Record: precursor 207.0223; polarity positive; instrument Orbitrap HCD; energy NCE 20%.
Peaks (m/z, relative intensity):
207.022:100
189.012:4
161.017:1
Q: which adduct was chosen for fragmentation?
[M+H]+
Possible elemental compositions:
C9H6N2O2S (+0.1 ppm), C4H9F2O5P (-2.6 ppm), C5H9ClF2O4 (-3.5 ppm); 8 CHNOPSFCl formulas within 5 ppm
Which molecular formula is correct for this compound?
C9H6N2O2S
Precursor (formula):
C9H7N2O2S+
Major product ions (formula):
189.012 C9H5N2OS+
What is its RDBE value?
8
What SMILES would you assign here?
O=C(O)c1csc(-c2ccccn2)n1
